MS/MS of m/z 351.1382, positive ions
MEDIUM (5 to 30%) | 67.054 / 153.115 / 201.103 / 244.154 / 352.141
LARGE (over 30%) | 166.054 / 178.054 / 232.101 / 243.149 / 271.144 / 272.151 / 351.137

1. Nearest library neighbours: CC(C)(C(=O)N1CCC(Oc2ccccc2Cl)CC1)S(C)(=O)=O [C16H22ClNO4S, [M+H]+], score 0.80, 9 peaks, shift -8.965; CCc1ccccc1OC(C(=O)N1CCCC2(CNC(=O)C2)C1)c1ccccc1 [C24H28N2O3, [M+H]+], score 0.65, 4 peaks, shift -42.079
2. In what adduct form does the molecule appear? [M+H]+
3. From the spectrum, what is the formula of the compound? C17H22N2O4S
4. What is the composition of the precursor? C17H23N2O4S+
5. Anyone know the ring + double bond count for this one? 8
6. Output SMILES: CC(C)(C(=O)N1CCC(Oc2ccc(C#N)cc2)CC1)S(C)(=O)=O
7. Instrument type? Bruker timsTOF Pro 2
8. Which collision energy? 20 eV
9. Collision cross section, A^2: 187.3
